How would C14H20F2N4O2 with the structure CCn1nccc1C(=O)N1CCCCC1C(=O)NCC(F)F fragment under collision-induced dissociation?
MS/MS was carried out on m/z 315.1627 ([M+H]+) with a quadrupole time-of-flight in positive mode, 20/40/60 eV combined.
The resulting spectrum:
Dominant (>30%) | 84.081 [C5H10N+] 95.024 [C4H3N2O+] 123.056 [C6H7N2O+] 206.129 [C11H16N3O+] 315.163 [C14H21F2N4O2+]
Intermediate (5-30%) | 178.098 234.124 [C12H16N3O2+]
CCS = 170.1
